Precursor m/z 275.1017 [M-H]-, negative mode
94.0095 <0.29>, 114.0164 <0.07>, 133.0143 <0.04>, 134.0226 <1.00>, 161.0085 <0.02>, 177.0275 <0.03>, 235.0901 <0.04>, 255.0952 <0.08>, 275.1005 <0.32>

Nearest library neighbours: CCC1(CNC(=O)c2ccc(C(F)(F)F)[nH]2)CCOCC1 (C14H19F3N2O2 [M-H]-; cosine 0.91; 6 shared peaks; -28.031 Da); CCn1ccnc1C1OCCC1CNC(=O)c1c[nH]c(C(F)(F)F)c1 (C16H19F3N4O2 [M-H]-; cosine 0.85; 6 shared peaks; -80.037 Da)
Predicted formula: C12H15F3N2O2
Determine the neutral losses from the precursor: FH (hydrogen fluoride) to 255.0952
Which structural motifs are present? amide, trifluoromethyl
Structure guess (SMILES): O=C(NCCC1CCOC1)c1ccc(C(F)(F)F)[nH]1
Which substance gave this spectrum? N-[2-(oxolan-3-yl)ethyl]-5-(trifluoromethyl)-1H-pyrrole-2-carboxamide
Which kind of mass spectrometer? Bruker timsTOF Pro 2
CE: 40 eV
CCS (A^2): 161.8
